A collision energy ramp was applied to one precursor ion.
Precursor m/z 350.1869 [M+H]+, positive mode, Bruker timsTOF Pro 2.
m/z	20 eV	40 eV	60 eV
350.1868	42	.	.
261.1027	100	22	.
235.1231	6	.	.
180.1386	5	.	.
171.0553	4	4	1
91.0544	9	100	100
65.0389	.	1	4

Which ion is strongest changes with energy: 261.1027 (C17H13N2O+) at the low end, 91.0544 (C7H7+) at the high end.
Question: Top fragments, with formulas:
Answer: 261.1027 C17H13N2O+, 91.0544 C7H7+
Question: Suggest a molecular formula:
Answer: C21H23N3O2
Question: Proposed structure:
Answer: CCN(CCO)C(=O)c1cn(Cc2ccccc2)nc1-c1ccccc1
